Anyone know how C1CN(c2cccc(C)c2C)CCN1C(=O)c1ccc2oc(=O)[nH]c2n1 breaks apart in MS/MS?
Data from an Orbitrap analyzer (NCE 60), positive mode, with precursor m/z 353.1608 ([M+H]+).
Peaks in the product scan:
153.0293|100, 80.0130|11, 148.1120|11, 98.0236|9, 133.0885|9, 232.0718|8, 162.0298|6
